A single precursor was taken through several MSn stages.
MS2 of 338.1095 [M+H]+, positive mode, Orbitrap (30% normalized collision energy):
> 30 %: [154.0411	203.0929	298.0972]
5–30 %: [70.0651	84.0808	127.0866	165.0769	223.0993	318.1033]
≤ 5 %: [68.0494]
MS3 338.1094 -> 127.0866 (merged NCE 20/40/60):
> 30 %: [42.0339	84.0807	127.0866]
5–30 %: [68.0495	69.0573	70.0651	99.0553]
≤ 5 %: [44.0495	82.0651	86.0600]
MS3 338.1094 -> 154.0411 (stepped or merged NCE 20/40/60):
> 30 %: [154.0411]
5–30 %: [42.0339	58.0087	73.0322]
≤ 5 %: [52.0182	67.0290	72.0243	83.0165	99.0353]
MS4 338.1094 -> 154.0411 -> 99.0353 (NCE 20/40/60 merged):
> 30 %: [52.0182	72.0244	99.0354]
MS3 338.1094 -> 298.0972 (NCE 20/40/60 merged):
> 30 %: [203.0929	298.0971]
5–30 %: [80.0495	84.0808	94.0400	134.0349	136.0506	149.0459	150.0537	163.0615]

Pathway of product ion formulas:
C11H18F2N5O3S+ -(C5H13FN2O2S)-> C6H5FN3O+ -(C2HNO)-> C4H4FN2+
C11H18F2N5O3S+ -(F2H2)-> C11H16N5O3S+
Formula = C11H17F2N5O3S
Smiles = CNS(=O)(=O)C1CCN(C(=O)Nc2cnn(C)c2C(F)F)C1
